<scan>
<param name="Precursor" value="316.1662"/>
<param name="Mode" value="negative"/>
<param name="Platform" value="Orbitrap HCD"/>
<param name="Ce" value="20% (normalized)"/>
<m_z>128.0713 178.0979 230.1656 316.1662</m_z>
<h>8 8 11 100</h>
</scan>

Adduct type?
[M-H]-
Candidate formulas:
C15H25F2N3S (-0.8 ppm), C17H23N3O3 (-1.5 ppm), C8H25FN7O3P (-1.8 ppm); 13 CHNOPSFCl formulas within 5 ppm
Anyone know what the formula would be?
C17H23N3O3
Elemental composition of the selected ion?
C17H22N3O3-
SMILES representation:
CC(=O)N1CCN(c2cccc(C(=O)O)n2)CC12CCCCC2
